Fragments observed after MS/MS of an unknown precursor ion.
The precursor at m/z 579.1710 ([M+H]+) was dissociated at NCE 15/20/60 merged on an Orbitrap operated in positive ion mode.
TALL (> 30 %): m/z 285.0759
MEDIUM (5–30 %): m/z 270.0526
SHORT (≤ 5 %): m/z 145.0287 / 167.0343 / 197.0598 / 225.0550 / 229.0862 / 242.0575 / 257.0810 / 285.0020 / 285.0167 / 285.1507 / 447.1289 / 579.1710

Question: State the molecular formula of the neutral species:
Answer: C27H30O14
Question: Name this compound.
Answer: 6''-O-xylosyl-glycitin
Question: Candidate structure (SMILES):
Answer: COc1cc2c(=O)c(-c3ccc(O)cc3)coc2cc1OC1OC(COC2OCC(O)C(O)C2O)C(O)C(O)C1O
